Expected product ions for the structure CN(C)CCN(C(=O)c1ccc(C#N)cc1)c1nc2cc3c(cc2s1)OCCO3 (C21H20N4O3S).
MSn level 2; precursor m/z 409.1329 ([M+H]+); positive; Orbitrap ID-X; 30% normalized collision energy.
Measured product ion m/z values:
[72.0802, 1000] (C4H10N+), [130.0282, 75], [234.0454, 38] (C11H10N2O2S+), [364.0745, 913] (C19H14N3O3S+), [409.1331, 48] (C21H21N4O3S+)
